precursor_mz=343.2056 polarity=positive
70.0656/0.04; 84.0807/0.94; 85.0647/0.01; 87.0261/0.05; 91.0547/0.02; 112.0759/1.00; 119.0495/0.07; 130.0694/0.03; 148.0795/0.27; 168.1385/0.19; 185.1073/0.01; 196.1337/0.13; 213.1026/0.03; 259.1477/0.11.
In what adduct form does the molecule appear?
[M+H]+
Formula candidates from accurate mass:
C17H30N2O3S (+1.8 ppm), C13H29F2N4O2P (-3.8 ppm), C14H29ClF2N4O (-4.3 ppm), C18H31O4P (+6.8 ppm), C14H32Cl2N4O (+8.8 ppm); 37 CHNOPSFCl formulas within 10 ppm
Molecular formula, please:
C17H30N2O3S
Precursor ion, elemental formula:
C17H31N2O3S+
Are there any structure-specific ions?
84.0807 = tetrahydropyridinium (piperidine type)
Any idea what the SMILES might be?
CCC(C)C(=O)N1CCCC(C(=O)N2CCS(=O)C(C)C2C)C1
Instrument:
Bruker timsTOF Pro 2
Energy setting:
40 eV
CCS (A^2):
175.5
